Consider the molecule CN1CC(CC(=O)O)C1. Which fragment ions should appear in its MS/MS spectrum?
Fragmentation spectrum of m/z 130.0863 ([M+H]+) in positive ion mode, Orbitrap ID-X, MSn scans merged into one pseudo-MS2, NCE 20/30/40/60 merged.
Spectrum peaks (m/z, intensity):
42.0337 (52, C2H4N+), 43.0178 (76, C2H3O+), 44.0493 (999, C2H6N+), 53.0384 (32, C4H5+), 55.0177 (46, C3H3O+), 55.0540 (285, C4H7+), 71.0489 (42, C4H7O+), 83.0489 (45, C5H7O+), 84.0805 (189, C5H10N+), 99.0438 (89, C5H7O2+), 112.0755 (299, C6H10NO+), 130.0861 (931, C6H12NO2+)
